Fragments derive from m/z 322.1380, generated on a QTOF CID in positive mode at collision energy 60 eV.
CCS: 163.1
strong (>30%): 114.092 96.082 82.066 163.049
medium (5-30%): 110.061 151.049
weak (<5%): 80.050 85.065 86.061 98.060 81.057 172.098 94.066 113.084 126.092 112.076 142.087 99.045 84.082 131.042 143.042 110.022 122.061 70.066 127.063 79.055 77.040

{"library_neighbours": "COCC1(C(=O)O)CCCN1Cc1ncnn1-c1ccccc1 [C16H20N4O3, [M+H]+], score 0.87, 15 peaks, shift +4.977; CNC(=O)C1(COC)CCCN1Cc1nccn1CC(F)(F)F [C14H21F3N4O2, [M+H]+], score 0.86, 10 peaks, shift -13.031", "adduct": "[M+H]+", "formula": "C13H18F3N3O3", "precursor_ion": "C13H19F3N3O3+", "smiles": "COCC1(C(=O)O)CCCN1Cc1nccn1CC(F)(F)F"}
